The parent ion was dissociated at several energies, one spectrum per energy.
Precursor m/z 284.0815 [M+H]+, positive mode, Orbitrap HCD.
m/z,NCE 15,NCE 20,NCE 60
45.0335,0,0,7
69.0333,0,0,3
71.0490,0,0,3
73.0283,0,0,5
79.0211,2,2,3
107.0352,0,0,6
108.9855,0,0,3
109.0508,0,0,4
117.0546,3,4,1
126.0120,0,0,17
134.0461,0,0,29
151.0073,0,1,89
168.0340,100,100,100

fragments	168.0340 C5H6N5S+; 151.0073 C5H3N4S+; 134.0461 C5H4N5+
formula	C10H13N5O3S
smiles	O1C(CO)C(O)CC1n1cnc2c(S)nc(N)nc21
